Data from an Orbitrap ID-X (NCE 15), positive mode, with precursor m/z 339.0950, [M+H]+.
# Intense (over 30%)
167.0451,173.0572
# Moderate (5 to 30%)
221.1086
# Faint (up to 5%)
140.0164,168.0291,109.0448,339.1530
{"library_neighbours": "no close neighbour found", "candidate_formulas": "C16H13F3N2O3 (-0.3 ppm), C7H15F4N6O3P (-0.6 ppm), C13H20ClFN2O3S (+3.0 ppm); 52 CHNOPSFCl formulas within 5 ppm", "formula": "C16H13F3N2O3", "fragments": "173.0572 C9H8F3+; 167.0451 C7H7N2O3+", "smiles": "O=C(O)c1ccc(C(=O)NC(CC(F)(F)F)c2ccccc2)nc1"}
